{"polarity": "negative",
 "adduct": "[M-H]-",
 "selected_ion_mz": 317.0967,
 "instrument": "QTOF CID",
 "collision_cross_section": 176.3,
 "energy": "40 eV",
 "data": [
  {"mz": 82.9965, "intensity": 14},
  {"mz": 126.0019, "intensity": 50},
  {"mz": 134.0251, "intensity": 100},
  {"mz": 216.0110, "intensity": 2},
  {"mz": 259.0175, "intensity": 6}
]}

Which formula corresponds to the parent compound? C16H18N2O3S. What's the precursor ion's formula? C16H17N2O3S-. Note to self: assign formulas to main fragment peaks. 134.0251 C7H4NO2-; 126.0019 C5H4NOS-; 82.9965 C4H3S-. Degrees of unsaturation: 9. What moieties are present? amide; benzene ring; thiophene. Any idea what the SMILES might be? CC(C)(C)Oc1ccccc1NC(=O)c1cc(C(N)=O)cs1.
